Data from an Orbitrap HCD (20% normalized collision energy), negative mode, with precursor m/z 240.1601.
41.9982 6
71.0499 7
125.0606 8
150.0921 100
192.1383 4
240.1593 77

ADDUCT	[M-H]-
NEUTRAL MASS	241.1678
CANDIDATE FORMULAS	C13H23NO3 (-1.7 ppm), C6H20FN7O2 (+4.7 ppm)
FORMULA	C13H23NO3
DIAGNOSTIC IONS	41.9982 = cyanate
SMILES	N(C(=O)C(C)=CC=CC)C(CO)C(C)(O)CC
